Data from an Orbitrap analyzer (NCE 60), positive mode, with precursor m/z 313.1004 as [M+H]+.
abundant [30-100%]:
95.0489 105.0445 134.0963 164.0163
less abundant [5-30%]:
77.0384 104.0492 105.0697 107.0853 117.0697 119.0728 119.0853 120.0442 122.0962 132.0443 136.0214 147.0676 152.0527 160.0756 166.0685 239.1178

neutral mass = 312.0932
formula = C17H16N2O2S
fragments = 166.0685 C9H12NS+, 164.0163 C8H6NOS+, 152.0527 C8H10NS+, 147.0676 C9H9NO+, 134.0963 C9H12N+, 120.0442 C7H6NO+, 107.0853 C8H11+, 104.0492 C7H6N+
smiles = Cc1cc(C)cc(NC(=O)CSc2nc3ccccc3o2)c1
